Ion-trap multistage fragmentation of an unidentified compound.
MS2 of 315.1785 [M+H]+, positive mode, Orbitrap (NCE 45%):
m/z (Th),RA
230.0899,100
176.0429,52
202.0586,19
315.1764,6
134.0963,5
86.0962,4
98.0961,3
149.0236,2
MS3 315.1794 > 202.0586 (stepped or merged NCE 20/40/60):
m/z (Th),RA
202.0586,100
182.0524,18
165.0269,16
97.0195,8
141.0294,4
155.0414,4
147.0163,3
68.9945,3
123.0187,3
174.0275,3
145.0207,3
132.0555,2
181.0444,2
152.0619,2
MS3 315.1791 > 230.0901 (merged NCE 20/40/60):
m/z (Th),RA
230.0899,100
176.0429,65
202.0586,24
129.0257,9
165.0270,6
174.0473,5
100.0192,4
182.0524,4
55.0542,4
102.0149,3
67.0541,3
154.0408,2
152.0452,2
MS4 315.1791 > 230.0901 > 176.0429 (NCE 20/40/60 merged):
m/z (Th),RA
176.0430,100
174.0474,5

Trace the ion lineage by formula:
C15H22F3N4+ -(C7H15N)-> C8H7F3N3+
C15H22F3N4+ -(C5H11N)-> C10H11F3N3+ -(C4H6)-> C6H5F3N3+
FORMULA	C15H21F3N4
SMILES	FC(F)(F)c1ccnc(N2CCC(N3CCCCC3)CC2)n1
